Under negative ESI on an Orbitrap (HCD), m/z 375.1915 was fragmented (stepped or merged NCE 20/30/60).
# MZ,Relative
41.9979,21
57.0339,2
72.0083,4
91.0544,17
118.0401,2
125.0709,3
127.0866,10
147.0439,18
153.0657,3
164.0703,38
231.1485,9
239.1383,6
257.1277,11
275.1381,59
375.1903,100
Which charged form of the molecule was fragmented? [M-H]-. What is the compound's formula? C20H28N2O5. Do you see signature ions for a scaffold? 41.9979 = cyanate. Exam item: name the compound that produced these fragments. N-((1-(tert-butoxycarbonyl)piperidin-4-yl)carbonyl)-L-phenylalanine. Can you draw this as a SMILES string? CC(C)(C)OC(=O)N1CCC(C(=O)NC(Cc2ccccc2)C(=O)O)CC1.
